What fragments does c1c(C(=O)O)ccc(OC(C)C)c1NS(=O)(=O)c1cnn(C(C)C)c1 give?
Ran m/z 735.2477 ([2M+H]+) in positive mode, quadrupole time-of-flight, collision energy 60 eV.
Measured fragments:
108.046 [0.03], 111.092 [0.11], 130.992 [0.07], 136.040 [1.00], 173.039 [0.28], 178.087 [0.08], 197.986 [0.15], 326.080 [0.07]
CCS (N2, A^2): 266.1
